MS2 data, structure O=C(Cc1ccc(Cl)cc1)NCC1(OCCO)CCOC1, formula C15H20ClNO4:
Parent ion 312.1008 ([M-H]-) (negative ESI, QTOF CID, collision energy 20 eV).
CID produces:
mz,intensity,formula
94.0299,40,C5H4NO-
99.0447,3,C5H7O2-
124.0401,3,C6H6NO2-
125.0170,100,C7H6Cl-
142.0510,3,C6H8NO3-
186.0772,17,C8H12NO4-
250.0648,35,C13H13ClNO2-
312.1011,82,C15H19ClNO4-
Collision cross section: 182.7
